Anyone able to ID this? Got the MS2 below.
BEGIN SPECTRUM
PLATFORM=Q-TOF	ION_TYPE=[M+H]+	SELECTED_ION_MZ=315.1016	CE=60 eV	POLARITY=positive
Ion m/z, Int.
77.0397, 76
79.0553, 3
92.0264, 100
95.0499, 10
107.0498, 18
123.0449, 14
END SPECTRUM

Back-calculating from [M+H]+, 315.1016 - 1.0073 yields a neutral mass of 314.0943 Da.
Formula: C13H18N2O5S, +2.2 ppm, RDBE 6 (one of 62 candidates at 10 ppm).
Can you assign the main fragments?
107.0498 C7H7O+, loss of C6H12N2O4S
95.0499 C6H7O+, loss of C7H12N2O4S
92.0264 C6H4O+, loss of C7H15N2O4S
79.0553 C6H7+, loss of C7H12N2O5S
77.0397 C6H5+, loss of C7H14N2O5S; phenyl
Proposed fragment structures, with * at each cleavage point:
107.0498 *c1ccc(OC)cc1
95.0499 *Oc1ccc(*)cc1
92.0264 *Oc1ccc(*)cc1
79.0553 *c1ccc(*)cc1
The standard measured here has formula C13H18N2O5S and structure COCCN1CN(S(=O)(=O)c2ccc(OC)cc2)CC1=O.
